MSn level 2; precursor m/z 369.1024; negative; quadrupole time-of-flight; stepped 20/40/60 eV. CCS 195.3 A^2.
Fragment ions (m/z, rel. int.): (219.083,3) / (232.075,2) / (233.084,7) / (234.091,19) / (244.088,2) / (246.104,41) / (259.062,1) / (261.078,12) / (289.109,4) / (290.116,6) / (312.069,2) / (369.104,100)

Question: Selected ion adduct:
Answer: [M-H]-
Question: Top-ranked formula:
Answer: C18H18N4O3S
Question: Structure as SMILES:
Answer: CCC(=O)Nc1ccc(Nc2ncnc3ccc(S(C)(=O)=O)cc23)cc1
